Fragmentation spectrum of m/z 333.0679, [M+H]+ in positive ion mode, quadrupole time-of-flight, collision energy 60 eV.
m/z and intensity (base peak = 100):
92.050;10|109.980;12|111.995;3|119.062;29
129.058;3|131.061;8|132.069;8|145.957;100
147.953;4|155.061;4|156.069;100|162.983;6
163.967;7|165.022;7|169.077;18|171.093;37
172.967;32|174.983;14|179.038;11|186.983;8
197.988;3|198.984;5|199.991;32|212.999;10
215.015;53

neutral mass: 332.0596
precursor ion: C16H15Cl2N4+
fragments: 215.015 C9H9Cl2N2+, 156.069 C10H8N2+, 145.957 C5H2Cl2N+
formula: C16H14Cl2N4
rdbe: 11
groups: aniline nitrogen, benzene ring, pyridine, pyrrolidine, imidazole, aryl chloride
smiles: Clc1cnc(N2CCCC2c2nc3ccccc3[nH]2)c(Cl)c1
name: 2-[1-(3,5-dichloropyridin-2-yl)pyrrolidin-2-yl]-1H-1,3-benzodiazole
